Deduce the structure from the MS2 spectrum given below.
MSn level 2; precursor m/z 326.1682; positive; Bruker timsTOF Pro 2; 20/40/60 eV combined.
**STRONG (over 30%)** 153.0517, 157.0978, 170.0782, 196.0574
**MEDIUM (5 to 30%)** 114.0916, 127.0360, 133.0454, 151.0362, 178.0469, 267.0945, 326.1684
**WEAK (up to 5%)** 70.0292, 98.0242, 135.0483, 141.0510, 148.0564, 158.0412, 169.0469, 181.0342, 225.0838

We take [M+H]+, so the intact neutral weighs 326.1682 - 1.0073 = 325.1609 Da.
With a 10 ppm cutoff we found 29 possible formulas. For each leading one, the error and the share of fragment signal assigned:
C11H27N5O2S2 +0.9 ppm, 84%
C16H21F2N3O2 +2.3 ppm, 99%
C10H23N5O7 +3.6 ppm, 55%
C9H18F3N9O +7.0 ppm, 50%
Top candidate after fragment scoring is C16H21F2N3O2 at +2.3 ppm with RDBE 7.
Fragment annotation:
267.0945 C13H13F2N2O2+, loss of C3H9N
196.0574 C10H8F2NO+, loss of C6H14N2O
178.0469 C10H6F2N+, loss of C6H16N2O2
170.0782 C9H10F2N+, loss of C7H12N2O2
157.0978 C7H13N2O2+, loss of C9H9F2N
153.0517 C9H7F2+, loss of C7H15N3O2
151.0362 C9H5F2+, loss of C7H17N3O2
127.0360 C7H5F2+, loss of C9H17N3O2
114.0916 C6H12NO+, loss of C10H10F2N2O
Substructures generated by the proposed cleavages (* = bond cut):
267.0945 *C(=O)CCNC(=O)N1CCc2c(F)ccc(F)c2C1
196.0574 *C(=O)N1CCc2c(F)ccc(F)c2C1
170.0782 *N1CCc2c(F)ccc(F)c2C1
157.0978 *C(=O)NCCC(=O)NCCC
Matched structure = 3-[(5,8-difluoro-1,2,3,4-tetrahydroisoquinoline-2-carbonyl)amino]-N-propylpropanamide, C16H21F2N3O2, CCCNC(=O)CCNC(=O)N1CCc2c(F)ccc(F)c2C1
